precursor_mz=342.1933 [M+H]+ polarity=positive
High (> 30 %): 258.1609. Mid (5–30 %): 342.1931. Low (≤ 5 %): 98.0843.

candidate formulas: C15H32FNO2S2 (+0.5 ppm), C18H23N5O2 (+2.5 ppm), C13H29FN3O4P (-5.7 ppm), C16H22F3N5 (+9.7 ppm); 32 CHNOPSFCl formulas within 10 ppm
formula: C18H23N5O2
fragments: 258.1609 C15H20N3O+
groups: lactam, tertiary amine, benzene ring, piperazine
smiles: Cc1nnc(CN2CCN(C3CCN(c4ccccc4)C3=O)CC2)o1
name: 3-{4-[(5-methyl-1,3,4-oxadiazol-2-yl)methyl]piperazin-1-yl}-1-phenylpyrrolidin-2-one
instrument: Bruker timsTOF Pro 2
collision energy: 20 eV
ccs: 181.5
